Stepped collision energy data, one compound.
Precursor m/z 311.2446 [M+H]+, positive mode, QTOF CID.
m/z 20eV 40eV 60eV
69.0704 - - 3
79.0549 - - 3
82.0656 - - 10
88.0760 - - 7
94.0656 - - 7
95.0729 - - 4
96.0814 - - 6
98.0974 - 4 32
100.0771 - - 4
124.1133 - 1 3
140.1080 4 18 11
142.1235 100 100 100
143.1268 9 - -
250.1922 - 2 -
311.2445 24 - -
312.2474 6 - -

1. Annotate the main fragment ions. 142.1235 C8H16NO+; 140.1080 C8H14NO+; 98.0974 C6H12N+; 82.0656 C5H8N+
2. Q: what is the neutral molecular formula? C16H30N4O2
3. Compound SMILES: CN(Cc1noc(C(C)(C)C)n1)CC1CCN(CCO)CC1
4. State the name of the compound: 2-[4-({[(5-tert-butyl-1,2,4-oxadiazol-3-yl)methyl](methyl)amino}methyl)piperidin-1-yl]ethan-1-ol
